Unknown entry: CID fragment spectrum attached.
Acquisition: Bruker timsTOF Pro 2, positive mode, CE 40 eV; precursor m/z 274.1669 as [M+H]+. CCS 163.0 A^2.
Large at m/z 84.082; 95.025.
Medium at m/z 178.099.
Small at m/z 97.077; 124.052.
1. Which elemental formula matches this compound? C14H19N5O
2. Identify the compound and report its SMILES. CCc1nccn1C1CCCN(C(=O)c2cc[nH]n2)C1
3. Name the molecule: 3-(2-ethyl-1H-imidazol-1-yl)-1-(1H-pyrazole-3-carbonyl)piperidine
